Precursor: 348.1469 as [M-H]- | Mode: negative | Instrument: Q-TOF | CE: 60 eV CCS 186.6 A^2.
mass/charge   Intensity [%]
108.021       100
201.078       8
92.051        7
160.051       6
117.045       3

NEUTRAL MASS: 349.1539
CANDIDATE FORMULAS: C12H24F4N3O2P (-0.1 ppm), C19H19N5O2 (+0.9 ppm), C9H22F3N7O2S (+9.7 ppm); 54 CHNOPSFCl formulas within 10 ppm
FORMULA: C19H19N5O2
GROUPS: amide, urea, benzene ring, pyrazole
SMILES: NC(=O)Nc1cccc(C(=O)Nc2ccnn2CCc2ccccc2)c1
